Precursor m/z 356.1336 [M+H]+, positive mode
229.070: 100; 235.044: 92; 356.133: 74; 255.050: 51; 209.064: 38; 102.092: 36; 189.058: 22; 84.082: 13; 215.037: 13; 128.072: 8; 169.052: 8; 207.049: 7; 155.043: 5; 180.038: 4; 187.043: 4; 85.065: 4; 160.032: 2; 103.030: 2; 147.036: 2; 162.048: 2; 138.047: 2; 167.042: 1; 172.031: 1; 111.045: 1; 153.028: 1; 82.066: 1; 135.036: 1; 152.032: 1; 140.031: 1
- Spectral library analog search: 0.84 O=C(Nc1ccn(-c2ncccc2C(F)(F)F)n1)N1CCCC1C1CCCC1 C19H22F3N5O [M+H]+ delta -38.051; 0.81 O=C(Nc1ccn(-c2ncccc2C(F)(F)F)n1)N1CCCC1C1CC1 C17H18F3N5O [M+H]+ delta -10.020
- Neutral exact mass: 355.1256
- Identify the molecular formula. C15H16F3N5O2
- Major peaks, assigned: 255.050 C10H6F3N4O+; 229.070 C9H8F3N4+; 102.092 C5H12NO+
- Give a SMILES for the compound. O=C(Nc1ccn(-c2ncccc2C(F)(F)F)n1)N1CCCC1CO
- Which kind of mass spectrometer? Bruker timsTOF Pro 2
- Energy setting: stepped 20/40/60 eV
- CCS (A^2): 175.5
